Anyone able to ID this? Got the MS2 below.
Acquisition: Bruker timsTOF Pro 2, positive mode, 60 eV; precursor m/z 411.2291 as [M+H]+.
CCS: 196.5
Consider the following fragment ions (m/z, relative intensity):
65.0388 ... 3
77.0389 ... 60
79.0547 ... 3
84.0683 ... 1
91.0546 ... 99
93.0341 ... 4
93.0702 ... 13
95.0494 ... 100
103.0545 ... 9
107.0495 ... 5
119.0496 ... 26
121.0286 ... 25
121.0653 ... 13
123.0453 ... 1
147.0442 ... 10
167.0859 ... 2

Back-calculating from [M+H]+, 411.2291 - 1.0073 yields a neutral mass of 410.2218 Da.
Taking C24H30N2O4 from the 79 candidates at 10 ppm (+3.1 ppm error, RDBE 11).
Fragment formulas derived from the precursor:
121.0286 C7H5O2+, loss of C17H26N2O2
119.0496 C8H7O+, loss of C16H24N2O3
95.0494 C6H7O+, loss of C18H24N2O3
91.0546 C7H7+, loss of C17H24N2O4
77.0389 C6H5+, loss of C18H26N2O4; phenyl
Which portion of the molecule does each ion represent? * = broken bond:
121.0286 *Oc1ccccc1C(*)=O
119.0496 *CCOc1ccccc1
95.0494 *Oc1ccccc1
77.0389 *c1ccccc1
Output: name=1-[(oxolan-2-yl)methyl]-4-[2-(2-phenoxyethoxy)benzoyl]piperazine; formula=C24H30N2O4; smiles=O=C(c1ccccc1OCCOc1ccccc1)N1CCN(CC2CCCO2)CC1
Stereochemistry: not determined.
